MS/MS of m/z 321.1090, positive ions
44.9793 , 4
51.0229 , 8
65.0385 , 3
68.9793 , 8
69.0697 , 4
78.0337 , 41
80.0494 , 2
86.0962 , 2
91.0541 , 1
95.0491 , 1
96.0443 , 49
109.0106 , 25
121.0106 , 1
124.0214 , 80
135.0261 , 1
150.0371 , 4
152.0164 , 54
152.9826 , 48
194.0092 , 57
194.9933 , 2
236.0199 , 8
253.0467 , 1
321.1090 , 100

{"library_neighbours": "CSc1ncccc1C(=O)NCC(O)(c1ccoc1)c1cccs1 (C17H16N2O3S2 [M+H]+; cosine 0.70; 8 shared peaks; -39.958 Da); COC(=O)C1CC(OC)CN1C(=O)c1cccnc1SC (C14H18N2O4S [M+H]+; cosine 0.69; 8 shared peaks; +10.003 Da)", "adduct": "[M+H]+", "formula": "C16H20N2OS2", "smiles": "Cc1nc(-c2cccs2)c(CCC(=O)NC2CCCC2)s1", "instrument": "Orbitrap ID-X, MSn scans merged into one pseudo-MS2", "collision_energy": "NCE 15/20/40/45/60 merged"}
